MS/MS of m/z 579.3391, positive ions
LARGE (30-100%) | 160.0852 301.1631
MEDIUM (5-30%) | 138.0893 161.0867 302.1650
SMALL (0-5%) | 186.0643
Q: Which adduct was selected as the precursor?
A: [2M+Na]+
Q: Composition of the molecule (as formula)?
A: C14H22N4O2
Q: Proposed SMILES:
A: Cn1nc(NC(=O)NCC2CCCC2O)cc1C1CC1
Q: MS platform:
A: Bruker timsTOF Pro 2
Q: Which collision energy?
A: 60 eV
Q: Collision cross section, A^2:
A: 262.0
